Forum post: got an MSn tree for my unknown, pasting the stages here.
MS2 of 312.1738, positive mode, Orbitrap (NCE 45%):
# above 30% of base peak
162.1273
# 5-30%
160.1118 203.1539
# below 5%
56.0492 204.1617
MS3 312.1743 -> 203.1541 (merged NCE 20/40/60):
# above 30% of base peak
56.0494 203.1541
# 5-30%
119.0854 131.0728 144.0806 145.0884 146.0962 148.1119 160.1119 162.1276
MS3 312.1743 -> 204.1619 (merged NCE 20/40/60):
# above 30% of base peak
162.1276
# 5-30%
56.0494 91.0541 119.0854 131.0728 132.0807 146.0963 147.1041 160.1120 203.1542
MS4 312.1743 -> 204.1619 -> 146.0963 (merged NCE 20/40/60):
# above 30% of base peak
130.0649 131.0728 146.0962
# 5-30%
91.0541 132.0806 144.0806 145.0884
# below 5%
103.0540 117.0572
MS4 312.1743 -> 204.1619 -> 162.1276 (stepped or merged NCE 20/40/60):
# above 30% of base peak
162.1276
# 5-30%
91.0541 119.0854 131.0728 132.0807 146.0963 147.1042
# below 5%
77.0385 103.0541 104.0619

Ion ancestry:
C15H26N3O2S+ -(C2H7NO2S)-> C13H19N2+
C15H26N3O2S+ -(C2H6NO2S)-> C13H20N2+ -(C3H8N)-> C10H12N+
C15H26N3O2S+ -(C2H6NO2S)-> C13H20N2+ -(C2H4N)-> C11H16N+
Question: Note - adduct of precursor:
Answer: [M+H]+
Question: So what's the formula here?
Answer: C15H25N3O2S
Question: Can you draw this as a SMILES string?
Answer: Cc1cc(C)c(N2CCN(S(=O)(=O)N(C)C)CC2)c(C)c1
